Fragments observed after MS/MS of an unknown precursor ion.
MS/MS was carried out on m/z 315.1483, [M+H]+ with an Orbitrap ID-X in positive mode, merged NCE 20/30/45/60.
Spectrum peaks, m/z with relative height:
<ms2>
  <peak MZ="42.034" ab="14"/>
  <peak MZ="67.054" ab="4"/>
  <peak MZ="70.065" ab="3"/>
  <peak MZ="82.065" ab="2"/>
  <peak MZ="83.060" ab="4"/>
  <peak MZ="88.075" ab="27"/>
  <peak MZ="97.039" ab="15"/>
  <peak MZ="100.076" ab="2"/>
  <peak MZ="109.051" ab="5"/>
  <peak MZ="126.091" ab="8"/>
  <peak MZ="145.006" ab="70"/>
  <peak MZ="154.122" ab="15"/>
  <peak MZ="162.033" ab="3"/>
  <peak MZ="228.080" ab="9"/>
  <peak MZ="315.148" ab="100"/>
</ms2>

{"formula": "C13H22N4O3S", "smiles": "Cn1cc(S(=O)(=O)NCC2(N3CCOCC3)CCC2)cn1"}
